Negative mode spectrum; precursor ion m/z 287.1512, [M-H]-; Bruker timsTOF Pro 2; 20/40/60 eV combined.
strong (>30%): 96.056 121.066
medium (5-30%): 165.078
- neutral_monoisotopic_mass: 288.1586
- Assign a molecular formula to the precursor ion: C15H19N4O2-
- Annotate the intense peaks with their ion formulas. 165.078 C7H9N4O-, 121.066 C8H9O-, 96.056 C4H6N3-
- Identify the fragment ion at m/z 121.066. C8H9O-
- Loss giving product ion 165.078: C8H10O
- Top-ranked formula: C15H20N4O2
- How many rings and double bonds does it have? 8
- Functional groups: urea, benzene ring, pyrazole
- Resolved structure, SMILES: Cc1ccc(OCCNC(=O)NCc2cc[nH]n2)c(C)c1
